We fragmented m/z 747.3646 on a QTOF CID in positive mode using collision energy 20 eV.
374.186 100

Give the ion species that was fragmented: [2M+H]+. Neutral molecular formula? C23H23N3O2. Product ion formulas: 374.186 C23H24N3O2+.
